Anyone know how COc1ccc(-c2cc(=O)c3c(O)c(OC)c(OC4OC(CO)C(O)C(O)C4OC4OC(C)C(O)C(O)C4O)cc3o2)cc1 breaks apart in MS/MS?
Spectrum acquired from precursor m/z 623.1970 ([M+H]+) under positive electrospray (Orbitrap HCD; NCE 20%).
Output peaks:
147.0438:13[C9H7O2+] 309.0974:3[C15H17O7+] 315.0867:100[C17H15O6+] 477.1395:3[C23H25O11+]
